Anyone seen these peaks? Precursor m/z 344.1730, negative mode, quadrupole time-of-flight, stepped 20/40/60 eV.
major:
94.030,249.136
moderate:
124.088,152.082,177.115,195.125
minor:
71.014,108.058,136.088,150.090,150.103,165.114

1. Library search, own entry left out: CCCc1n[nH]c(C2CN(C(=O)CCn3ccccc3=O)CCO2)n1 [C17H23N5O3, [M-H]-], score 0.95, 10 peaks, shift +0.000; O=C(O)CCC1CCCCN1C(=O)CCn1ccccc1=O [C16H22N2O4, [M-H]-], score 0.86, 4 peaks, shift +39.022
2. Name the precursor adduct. [M-H]-
3. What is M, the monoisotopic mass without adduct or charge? 345.1801
4. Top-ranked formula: C17H23N5O3
5. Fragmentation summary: 249.136 C12H17N4O2-; 195.125 C9H15N4O-; 177.115 C9H13N4-; 165.114 C8H13N4-; 152.082 C7H10N3O-; 124.088 C6H10N3-; 94.030 C5H4NO-
6. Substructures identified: amide; pyridine; morpholine
7. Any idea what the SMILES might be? CC(C)c1n[nH]c(C2CN(C(=O)CCn3ccccc3=O)CCO2)n1
